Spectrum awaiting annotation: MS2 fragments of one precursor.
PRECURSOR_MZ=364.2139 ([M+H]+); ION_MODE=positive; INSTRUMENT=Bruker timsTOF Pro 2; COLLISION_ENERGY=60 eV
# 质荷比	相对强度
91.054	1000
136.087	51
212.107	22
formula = C21H25N5O
smiles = Cc1cc(C(=O)NCCc2nnc3n2CCC3)c(C)n1Cc1ccccc1
